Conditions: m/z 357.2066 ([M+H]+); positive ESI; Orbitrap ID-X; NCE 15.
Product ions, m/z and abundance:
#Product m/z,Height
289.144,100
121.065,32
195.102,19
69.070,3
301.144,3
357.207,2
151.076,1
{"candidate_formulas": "C13H22F2N10 (-1.0 ppm), C22H28O4 (+1.6 ppm), C19H29FO5 (-1.6 ppm), C20H30F2OS (+2.2 ppm), C16H30F2O6 (-4.8 ppm); 22 CHNOPSFCl formulas within 5 ppm", "formula": "C22H28O4", "diagnostic_ions": "121.065 = methoxybenzyl; 69.070 = prenyl cation", "groups": "methoxy, benzene ring, prenyl", "smiles": "c1cc(CCc2cc(OC)c(OC)c(OC)c2)ccc1OCC=C(C)C"}
